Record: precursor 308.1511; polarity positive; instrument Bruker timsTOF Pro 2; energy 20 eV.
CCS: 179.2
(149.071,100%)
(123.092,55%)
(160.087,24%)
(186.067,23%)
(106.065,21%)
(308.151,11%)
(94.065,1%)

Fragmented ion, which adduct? [M+H]+. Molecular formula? C17H17N5O. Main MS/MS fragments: 160.087 C9H10N3+, 149.071 C8H9N2O+, 123.092 C7H11N2+. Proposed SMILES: O=C(NCCc1ccccn1)Nc1cnn(-c2ccccc2)c1. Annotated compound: 3-(1-phenyl-1H-pyrazol-4-yl)-1-[2-(pyridin-2-yl)ethyl]urea.
